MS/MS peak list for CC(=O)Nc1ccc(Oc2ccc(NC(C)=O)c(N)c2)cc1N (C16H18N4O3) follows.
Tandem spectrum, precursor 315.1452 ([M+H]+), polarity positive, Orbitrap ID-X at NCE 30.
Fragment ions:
107.0604 6 C6H7N2+
108.0683 8 C6H8N2+
109.0761 26 C6H9N2+
123.0554 59 C6H7N2O+
133.0762 5 C8H9N2+
147.0555 6 C8H7N2O+
150.0789 2 C8H10N2O+
151.0868 7 C8H11N2O+
165.0661 87 C8H9N2O2+
214.0979 3 C12H12N3O+
231.1243 57 C12H15N4O+
255.1242 100 C14H15N4O+
256.1081 3 C14H14N3O2+
273.1348 38 C14H17N4O2+
279.1245 10
297.1351 6 C16H17N4O2+
